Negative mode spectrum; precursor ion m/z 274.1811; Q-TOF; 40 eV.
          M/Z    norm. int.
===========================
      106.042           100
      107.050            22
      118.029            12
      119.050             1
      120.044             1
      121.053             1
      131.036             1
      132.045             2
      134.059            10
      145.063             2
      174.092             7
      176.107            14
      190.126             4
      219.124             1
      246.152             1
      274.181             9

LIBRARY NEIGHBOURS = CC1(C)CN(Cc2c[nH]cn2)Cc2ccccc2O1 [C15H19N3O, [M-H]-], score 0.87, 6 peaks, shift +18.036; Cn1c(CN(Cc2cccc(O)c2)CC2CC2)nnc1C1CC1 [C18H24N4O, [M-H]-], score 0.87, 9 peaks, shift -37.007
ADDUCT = [M-H]-
CANDIDATE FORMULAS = C17H25NO2 (-0.6 ppm), C14H26FNO3 (-4.7 ppm), C15H24F3N (+8.3 ppm), C13H21N7 (+9.2 ppm); 7 CHNOPSFCl formulas within 10 ppm
FORMULA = C17H25NO2
FRAGMENTS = 176.107 C11H14NO-; 174.092 C11H12NO-; 134.059 C8H8NO-; 118.029 C7H4NO-; 107.050 C7H7O-; 106.042 C7H6O-
SMILES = Oc1cccc(CN(CC2CC2)CC(O)C2CCC2)c1
NAME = 3-{[(2-cyclobutyl-2-hydroxyethyl)(cyclopropylmethyl)amino]methyl}phenol
